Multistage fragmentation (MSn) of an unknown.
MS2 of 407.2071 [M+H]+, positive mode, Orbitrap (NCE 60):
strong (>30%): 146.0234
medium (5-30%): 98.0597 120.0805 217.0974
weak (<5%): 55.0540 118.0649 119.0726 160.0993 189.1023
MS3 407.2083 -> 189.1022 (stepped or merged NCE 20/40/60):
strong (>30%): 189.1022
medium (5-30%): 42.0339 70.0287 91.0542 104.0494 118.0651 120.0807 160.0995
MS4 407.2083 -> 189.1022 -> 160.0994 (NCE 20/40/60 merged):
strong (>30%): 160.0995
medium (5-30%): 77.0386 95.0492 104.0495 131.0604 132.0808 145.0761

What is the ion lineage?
C23H27N4O3+ -(C12H14N2O2)-> C11H13N2O+ -(CHO)-> C10H12N2+
FORMULA	C23H26N4O3
SMILES	O=C(Nc1ccc(C(=O)N2CCCC2)cc1)C(=O)N1CCN(c2ccccc2)CC1
